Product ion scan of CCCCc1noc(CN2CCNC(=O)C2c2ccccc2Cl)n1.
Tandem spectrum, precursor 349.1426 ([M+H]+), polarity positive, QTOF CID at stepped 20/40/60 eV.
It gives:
strong (>30%): 195.0690 223.0643
medium (5-30%): 103.0548 125.0157 139.0315 166.0425
weak (<5%): 130.0656 131.0722
CCS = 265.2
